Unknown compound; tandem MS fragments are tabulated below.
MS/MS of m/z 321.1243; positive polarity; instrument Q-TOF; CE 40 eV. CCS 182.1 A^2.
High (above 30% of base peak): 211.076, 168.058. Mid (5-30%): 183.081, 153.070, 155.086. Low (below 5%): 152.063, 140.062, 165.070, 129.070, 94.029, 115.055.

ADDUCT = [M+H]+
FORMULA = C19H16N2O3
SMILES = COc1ccc(C(=O)Nc2ncccc2O)cc1-c1ccccc1
